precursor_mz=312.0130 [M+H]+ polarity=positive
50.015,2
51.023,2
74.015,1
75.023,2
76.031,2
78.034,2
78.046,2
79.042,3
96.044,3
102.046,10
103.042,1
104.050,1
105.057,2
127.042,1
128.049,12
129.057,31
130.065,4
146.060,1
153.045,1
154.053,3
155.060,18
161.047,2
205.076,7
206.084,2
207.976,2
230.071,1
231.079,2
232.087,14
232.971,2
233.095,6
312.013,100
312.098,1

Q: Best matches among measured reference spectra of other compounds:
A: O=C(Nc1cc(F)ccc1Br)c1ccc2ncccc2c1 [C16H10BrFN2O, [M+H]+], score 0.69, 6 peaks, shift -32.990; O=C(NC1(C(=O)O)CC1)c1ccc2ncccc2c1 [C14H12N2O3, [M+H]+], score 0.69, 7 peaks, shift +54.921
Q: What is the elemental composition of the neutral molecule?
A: C15H10BrN3
Q: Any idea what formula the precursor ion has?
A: C15H11BrN3+
Q: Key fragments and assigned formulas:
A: 233.095 C15H11N3+, 232.087 C15H10N3+, 155.060 C10H7N2+, 79.042 C5H5N+
Q: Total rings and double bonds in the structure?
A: 12
Q: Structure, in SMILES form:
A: Brc1cc(-c2ccccn2)nc(-c2ccccn2)c1
Q: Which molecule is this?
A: 4'-Bromo-2,2':6',2''-terpyridine
Q: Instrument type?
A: Orbitrap ID-X, MSn scans merged into one pseudo-MS2
Q: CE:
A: stepped or merged NCE 20/40/60/75
